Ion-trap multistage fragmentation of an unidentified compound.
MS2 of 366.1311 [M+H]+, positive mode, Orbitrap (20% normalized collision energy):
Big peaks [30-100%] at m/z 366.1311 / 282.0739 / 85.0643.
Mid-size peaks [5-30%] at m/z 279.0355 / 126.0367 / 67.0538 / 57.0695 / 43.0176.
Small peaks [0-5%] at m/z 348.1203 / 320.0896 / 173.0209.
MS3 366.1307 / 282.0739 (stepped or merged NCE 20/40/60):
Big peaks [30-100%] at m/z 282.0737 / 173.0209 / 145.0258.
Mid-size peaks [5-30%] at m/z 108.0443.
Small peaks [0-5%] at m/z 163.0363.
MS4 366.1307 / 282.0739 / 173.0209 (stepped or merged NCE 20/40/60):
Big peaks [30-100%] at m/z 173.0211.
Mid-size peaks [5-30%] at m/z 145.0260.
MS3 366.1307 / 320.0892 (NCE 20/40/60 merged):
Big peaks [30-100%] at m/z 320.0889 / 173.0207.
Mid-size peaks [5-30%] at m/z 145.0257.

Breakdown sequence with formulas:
C19H19F3NO3+, minus C5H8O gives C14H11F3NO2+, minus C6H7NO gives C8H4F3O+
C19H19F3NO3+, minus C2H6O gives C17H13F3NO2+
Formula: C19H18F3NO3
Smiles: O=C(Nc1ccc(OCC2CCCO2)cc1)c1cccc(C(F)(F)F)c1
